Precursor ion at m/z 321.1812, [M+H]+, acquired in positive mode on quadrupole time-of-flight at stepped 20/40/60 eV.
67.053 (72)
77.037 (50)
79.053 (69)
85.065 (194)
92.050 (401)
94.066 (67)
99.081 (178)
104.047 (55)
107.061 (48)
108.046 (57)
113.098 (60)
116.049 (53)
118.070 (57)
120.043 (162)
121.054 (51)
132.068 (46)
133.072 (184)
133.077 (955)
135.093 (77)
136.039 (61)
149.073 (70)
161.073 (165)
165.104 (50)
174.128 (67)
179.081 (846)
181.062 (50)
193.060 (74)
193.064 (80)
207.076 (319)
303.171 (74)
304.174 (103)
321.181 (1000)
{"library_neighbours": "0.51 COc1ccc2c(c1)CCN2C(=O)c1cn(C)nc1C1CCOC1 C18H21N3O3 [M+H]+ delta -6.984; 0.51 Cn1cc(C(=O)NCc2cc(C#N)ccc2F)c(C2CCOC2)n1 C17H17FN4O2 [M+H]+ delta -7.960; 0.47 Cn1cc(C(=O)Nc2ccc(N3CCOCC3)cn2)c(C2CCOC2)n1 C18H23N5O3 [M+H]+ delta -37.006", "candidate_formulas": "C17H24N2O4 (+1.0 ppm), C10H21F5N6 (-2.7 ppm), C16H29ClO4 (-4.7 ppm), C17H27ClF2O (+6.5 ppm), C17H24F4O (-7.5 ppm); 26 CHNOPSFCl formulas within 10 ppm", "formula": "C17H24N2O4", "fragments": "207.076 C10H11N2O3+, 179.081 C9H11N2O2+, 133.077 C8H9N2+, 92.050 C6H6N+, 85.065 C5H9O+", "smiles": "CCC1(CC)C(OC)CC1N(C)C(=O)c1ccnc(C(=O)O)c1"}
